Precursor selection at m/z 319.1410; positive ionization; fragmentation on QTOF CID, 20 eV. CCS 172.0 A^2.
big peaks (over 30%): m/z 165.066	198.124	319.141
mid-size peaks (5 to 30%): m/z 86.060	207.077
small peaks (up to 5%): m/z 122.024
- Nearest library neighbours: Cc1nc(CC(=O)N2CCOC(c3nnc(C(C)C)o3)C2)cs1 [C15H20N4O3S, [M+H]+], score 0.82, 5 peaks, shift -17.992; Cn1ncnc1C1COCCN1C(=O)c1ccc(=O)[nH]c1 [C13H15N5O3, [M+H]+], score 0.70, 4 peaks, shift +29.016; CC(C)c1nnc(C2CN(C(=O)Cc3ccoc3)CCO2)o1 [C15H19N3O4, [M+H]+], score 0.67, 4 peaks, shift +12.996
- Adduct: [M+H]+
- Neutral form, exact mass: 318.1328
- Formula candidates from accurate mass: C9H24Cl2N6O2 (-0.2 ppm), C15H18N4O4 (+2.9 ppm), C9H20F2N4O6 (-4.3 ppm), C12H22N4O4S (-7.7 ppm); 44 CHNOPSFCl formulas within 10 ppm
- What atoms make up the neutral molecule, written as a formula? C15H18N4O4
- Assign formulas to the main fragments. 207.077 C10H11N2O3+; 198.124 C9H16N3O2+; 165.066 C8H9N2O2+
- Functional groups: amide; pyridine; morpholine
- Structure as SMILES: CC(C)c1nnc(C2CN(C(=O)c3ncccc3O)CCO2)o1
